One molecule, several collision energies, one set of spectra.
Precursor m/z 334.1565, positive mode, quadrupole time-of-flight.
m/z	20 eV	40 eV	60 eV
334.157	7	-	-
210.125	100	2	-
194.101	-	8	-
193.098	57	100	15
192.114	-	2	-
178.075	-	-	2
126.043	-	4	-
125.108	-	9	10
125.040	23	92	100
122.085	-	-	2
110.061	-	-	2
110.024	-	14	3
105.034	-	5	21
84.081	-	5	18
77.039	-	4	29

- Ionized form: [M+H]+
- Which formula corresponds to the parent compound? C17H20FN3O3
- Connectivity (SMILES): Cc1nc(C(C)(C)C)[nH]c(=O)c1C(=O)NCc1ccc(O)c(F)c1
